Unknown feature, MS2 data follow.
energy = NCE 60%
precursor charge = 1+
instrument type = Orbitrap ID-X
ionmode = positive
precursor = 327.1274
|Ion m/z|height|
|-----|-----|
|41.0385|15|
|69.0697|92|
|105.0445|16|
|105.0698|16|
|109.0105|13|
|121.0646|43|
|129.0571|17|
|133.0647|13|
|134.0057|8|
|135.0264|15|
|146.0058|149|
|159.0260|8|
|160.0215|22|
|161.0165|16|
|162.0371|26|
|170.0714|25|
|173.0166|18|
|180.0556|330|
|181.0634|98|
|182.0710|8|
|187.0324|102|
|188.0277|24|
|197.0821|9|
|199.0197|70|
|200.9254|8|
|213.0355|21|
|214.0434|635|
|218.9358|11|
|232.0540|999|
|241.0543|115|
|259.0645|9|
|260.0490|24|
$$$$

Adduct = [M+H]+
Formula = C17H18N4OS
Groups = amide; thiophene; pyrazole; pyrimidine
Name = N-CYCLOPENTYL-7-METHYL-2-(THIOPHEN-2-YL)PYRAZOLO[1,5-A]PYRIMIDINE-5-CARBOXAMIDE
Smiles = C1CCCC1NC(=O)c1cc(C)n2nc(-c3cccs3)cc2n1
